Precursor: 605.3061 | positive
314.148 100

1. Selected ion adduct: [2M+Na]+
2. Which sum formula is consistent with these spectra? C15H21N3O3
3. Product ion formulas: 314.148 C15H21N3NaO3+
4. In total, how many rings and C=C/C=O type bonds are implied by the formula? 7
5. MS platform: Bruker timsTOF Pro 2
6. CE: 40 eV
7. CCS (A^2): 250.1
